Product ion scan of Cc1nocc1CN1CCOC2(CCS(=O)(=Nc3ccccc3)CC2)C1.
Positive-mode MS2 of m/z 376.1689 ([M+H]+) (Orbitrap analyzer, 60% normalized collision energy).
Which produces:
# mass  INTENSITY
52.0180  0.049
53.0258  0.039
65.0383  0.454
68.0492  0.718
79.0540  0.047
91.0540  0.038
92.0492  1.000
96.0441  0.331
108.0442  0.070
112.0755  0.033
113.0418  0.058
172.0792  0.102
